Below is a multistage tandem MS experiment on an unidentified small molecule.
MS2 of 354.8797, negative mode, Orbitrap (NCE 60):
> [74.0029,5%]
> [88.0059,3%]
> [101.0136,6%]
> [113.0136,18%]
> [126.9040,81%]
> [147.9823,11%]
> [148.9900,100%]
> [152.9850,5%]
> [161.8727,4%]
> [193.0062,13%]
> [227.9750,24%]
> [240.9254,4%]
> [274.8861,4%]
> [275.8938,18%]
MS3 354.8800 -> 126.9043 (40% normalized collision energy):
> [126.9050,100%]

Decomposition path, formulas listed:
C8H5ClIN2O2S- -(C8H5ClN2O2S)-> I-
1. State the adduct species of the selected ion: [M-H]-
2. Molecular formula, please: C8H6ClIN2O2S
3. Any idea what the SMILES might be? CS(=O)(=O)c1nc2cc(I)c(Cl)cc2[nH]1
